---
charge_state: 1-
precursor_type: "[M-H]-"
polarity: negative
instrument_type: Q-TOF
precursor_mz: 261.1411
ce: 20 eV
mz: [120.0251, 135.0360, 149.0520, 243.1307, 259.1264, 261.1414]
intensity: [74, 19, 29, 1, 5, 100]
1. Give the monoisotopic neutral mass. 262.1481
2. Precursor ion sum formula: C15H18FN2O-
3. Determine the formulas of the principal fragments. 149.0520 C8H6FN2-; 135.0360 C7H4FN2-; 120.0251 C7H3FN-
4. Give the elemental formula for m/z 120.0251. C7H3FN-
5. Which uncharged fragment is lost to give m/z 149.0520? C7H12O
6. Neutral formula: C15H19FN2O
7. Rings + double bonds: 7
8. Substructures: alcohol; aniline nitrogen; nitrile; benzene ring; aryl fluoride
9. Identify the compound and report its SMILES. N#Cc1c(F)cccc1NCC(O)C1CCCCC1
